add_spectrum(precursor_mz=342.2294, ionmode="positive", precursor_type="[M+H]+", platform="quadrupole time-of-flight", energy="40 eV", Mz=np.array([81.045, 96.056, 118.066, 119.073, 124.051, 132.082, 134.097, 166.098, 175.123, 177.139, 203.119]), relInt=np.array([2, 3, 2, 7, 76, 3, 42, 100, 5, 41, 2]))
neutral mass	341.2216
fragments	177.139 C11H17N2+, 175.123 C11H15N2+, 166.098 C8H12N3O+, 134.097 C9H12N+, 132.082 C9H10N+, 124.051 C5H6N3O+, 119.073 C8H9N+
formula	C19H27N5O
smiles	c1cccc(N2CCN(C(=O)Nc3cn(C)nc3C(C)C)CC2)c1C
